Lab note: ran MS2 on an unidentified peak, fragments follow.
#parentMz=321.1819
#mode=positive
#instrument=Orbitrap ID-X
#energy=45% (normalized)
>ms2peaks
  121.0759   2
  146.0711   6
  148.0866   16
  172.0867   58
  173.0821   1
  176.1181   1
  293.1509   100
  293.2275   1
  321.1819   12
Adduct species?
[M+H]+
Give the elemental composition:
C18H20N6
Which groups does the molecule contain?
aniline nitrogen; nitrile; pyridine; piperazine; pyrimidine
Canonical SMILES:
N#Cc1cccc(N2CCN(c3cc(C4CCC4)ncn3)CC2)n1
